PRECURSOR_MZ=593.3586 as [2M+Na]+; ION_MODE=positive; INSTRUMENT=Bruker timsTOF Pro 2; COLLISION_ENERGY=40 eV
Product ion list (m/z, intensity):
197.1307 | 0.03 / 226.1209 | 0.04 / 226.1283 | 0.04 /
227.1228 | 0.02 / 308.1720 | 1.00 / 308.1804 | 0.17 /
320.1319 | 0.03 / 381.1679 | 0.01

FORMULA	C17H23N3O
FRAGMENTS	308.1720 C17H23N3NaO+, 226.1209 C13H17NNaO+
GROUPS	amide; benzene ring; pyrazole
SMILES	Cc1cc(C)cc(CCNC(=O)CCn2cc(C)cn2)c1
